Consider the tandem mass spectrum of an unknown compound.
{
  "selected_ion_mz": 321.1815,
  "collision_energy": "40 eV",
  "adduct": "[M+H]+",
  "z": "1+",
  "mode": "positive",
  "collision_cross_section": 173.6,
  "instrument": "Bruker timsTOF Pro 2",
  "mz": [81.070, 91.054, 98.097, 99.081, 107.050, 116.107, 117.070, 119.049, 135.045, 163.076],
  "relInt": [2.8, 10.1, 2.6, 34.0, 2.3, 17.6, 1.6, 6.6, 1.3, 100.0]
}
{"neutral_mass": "320.1736", "fragments": "163.076 C10H11O2+; 116.107 C6H14NO+; 99.081 C6H11O+", "diagnostic_ions": "91.054 = benzyl/tropylium", "formula": "C17H24N2O4", "smiles": "CC(NC(=O)NC(C)C1CCCO1)c1ccc2c(c1)OCCO2"}
